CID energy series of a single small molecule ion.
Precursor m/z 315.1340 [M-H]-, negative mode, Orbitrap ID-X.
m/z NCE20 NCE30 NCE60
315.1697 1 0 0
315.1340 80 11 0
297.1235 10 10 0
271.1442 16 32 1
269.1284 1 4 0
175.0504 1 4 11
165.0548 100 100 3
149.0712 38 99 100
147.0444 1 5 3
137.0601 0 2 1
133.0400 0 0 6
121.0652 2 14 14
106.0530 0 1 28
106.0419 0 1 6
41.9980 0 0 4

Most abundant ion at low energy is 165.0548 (C9H9O3-); at high energy it is 149.0712 (C8H9N2O-).
{"fragments": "297.1235 C17H17N2O3-, 271.1442 C16H19N2O2-, 175.0504 C9H7N2O2-, 165.0548 C9H9O3-, 149.0712 C8H9N2O-, 121.0652 C8H9O-, 106.0530 C6H6N2-", "formula": "C17H20N2O4", "smiles": "CC(=O)Nc1ccc(NC(=O)C2CC(C)=CCC2C(=O)O)cc1"}
